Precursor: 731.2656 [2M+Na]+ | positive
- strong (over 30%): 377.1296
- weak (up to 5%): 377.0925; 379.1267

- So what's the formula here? C20H19FN2O3
- Instrument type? Bruker timsTOF Pro 2
- CE: 60 eV
- Collision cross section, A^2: 258.3
